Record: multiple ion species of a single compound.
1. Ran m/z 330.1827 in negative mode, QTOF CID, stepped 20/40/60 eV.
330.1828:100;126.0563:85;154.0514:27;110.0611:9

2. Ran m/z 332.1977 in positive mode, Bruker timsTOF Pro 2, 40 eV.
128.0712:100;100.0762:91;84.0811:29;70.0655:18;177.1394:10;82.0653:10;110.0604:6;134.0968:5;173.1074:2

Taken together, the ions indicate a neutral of 331.1900 from 330.1827 as [M-H]-; 331.1904 from 332.1977 as [M+H]+.
FORMULA	C18H25N3O3
FRAGMENTS	from the [M-H]- precursor, 154.0514 C7H8NO3-; 126.0563 C6H8NO2-; 110.0611 C6H8NO-
SMILES	Cc1cccc(N2CCN(C(=O)CN3CCCC3C(=O)O)CC2)c1
